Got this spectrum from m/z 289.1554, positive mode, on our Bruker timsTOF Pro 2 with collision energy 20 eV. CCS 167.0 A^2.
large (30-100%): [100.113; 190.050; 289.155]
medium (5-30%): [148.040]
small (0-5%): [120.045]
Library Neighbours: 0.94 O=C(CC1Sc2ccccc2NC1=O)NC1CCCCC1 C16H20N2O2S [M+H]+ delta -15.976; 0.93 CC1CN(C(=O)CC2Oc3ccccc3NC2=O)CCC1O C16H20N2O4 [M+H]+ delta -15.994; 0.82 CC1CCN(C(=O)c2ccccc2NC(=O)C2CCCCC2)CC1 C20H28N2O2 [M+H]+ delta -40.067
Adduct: [M+H]+
Candidate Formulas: C16H20N2O3 (+2.5 ppm), C14H25O4P (-3.2 ppm), C13H24ClF3O (+4.7 ppm), C12H24F3O2P (+5.3 ppm); 20 CHNOPSFCl formulas within 10 ppm
Formula: C16H20N2O3
Fragments: 190.050 C10H8NO3+; 148.040 C8H6NO2+; 100.113 C6H14N+
Groups: amide; lactam; benzene ring
Smiles: O=C1Nc2ccccc2OC1CC(=O)N1CCCCCC1
